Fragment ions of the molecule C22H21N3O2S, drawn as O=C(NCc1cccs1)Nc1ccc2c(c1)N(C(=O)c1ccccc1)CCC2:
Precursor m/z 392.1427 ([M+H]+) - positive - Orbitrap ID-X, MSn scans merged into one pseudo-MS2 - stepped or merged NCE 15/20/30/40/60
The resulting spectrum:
+++, over 30%: 97.0104 [C5H5S+]
++, 5 to 30%: 53.0385, 105.0332 [C7H5O+], 291.1130 [C18H15N2O2+], 308.1393 [C18H18N3O2+], 349.1364, 375.1158 [C22H19N2O2S+], 392.1419 [C22H22N3O2S+]
+, up to 5%: 44.9793, 95.0489, 265.1334
